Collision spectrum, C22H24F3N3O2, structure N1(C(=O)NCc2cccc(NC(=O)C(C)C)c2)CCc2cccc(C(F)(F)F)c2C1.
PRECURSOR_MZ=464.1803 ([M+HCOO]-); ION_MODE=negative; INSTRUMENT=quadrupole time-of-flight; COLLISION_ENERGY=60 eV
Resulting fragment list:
{"m_z": [92.051, 107.030, 119.061, 121.077, 127.036, 140.051, 145.026, 147.056, 152.032, 153.051, 160.057, 162.092, 171.042, 180.063, 184.040, 189.103, 191.119, 198.054, 200.069, 217.099], "h": [3.8, 4.3, 6.5, 3.3, 36.4, 6.9, 6.8, 50.5, 8.5, 3.2, 14.3, 10.6, 9.0, 27.2, 9.2, 8.9, 13.8, 10.7, 4.6, 100.0], "assignment": ["", "C7H4F-", "C7H7N2-", "C7H9N2-", "C7H5F2-", "C10H6N-", "C7H4F3-", "C8H7N2O-", "C8H4F2N-", "C9H7F2-", "C10H7FN-", "C10H12NO-", "C9H6F3-", "C10H8F2N-", "C11H6NO2-", "C11H13N2O-", "C11H15N2O-", "C10H7F3N-", "C10H9F3N-", "C12H13N2O2-"]}
Ion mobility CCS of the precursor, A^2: 208.3
